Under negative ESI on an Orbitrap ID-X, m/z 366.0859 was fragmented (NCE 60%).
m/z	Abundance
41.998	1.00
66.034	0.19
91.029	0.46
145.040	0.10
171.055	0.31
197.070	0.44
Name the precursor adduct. [M+Cl]-. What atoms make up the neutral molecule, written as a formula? C16H17N3O5. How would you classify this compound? Nucleosides, nucleotides, and analogues > Pyrimidine nucleosides > Pyrimidine 2-deoxyribonucleosides. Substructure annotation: amide; alcohol; benzene ring; pyrimidine. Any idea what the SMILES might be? O=C(Nc1ccn(C2CC(O)C(CO)O2)c(=O)n1)c1ccccc1. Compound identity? N4-Benzoyl-2'-deoxycytidine.
